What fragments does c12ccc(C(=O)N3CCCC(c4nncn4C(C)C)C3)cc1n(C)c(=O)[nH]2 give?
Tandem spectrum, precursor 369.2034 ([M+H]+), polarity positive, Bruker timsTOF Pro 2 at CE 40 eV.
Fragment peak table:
major (>30%): m/z 195.161 [C10H19N4+]	175.051 [C9H7N2O2+]
moderate (5-30%): m/z 153.114 [C7H13N4+]	147.056 [C8H7N2O+]	124.088 [C6H10N3+]
minor (<5%): m/z 166.134 [C9H16N3+]	119.061 [C7H7N2+]
